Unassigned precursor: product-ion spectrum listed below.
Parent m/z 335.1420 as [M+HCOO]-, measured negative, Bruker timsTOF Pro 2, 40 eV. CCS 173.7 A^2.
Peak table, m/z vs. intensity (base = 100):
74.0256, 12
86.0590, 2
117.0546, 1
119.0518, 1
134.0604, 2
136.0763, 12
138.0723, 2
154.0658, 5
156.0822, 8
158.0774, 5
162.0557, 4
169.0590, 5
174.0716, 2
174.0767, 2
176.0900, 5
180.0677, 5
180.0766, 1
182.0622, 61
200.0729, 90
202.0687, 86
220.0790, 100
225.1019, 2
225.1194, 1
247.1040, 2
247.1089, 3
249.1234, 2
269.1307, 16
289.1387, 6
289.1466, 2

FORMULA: C13H20F2N2O3
SMILES: O=C(NCC(=O)N1CCOCC1)C1CCC(F)(F)CC1
